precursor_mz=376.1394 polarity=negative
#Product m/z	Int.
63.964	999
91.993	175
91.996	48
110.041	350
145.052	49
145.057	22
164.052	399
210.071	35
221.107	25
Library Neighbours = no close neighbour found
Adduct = [M-H]-
Candidate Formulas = C20H24FNO3S (+1.5 ppm), C12H20FN7O6 (+2.0 ppm), C10H19F4N7O4 (+8.5 ppm); 91 CHNOPSFCl formulas within 10 ppm
Formula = C20H24FNO3S
Fragments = 164.052 C9H7FNO-, 145.052 C9H7NO-, 110.041 C6H5FN-, 91.993 C2H4O2S-, 63.964 O2S-
Smiles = CC(C(=O)Nc1ccccc1F)S(=O)(=O)Cc1ccc(C(C)(C)C)cc1
Instrument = Bruker timsTOF Pro 2
Collision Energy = 40 eV
Ccs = 195.0
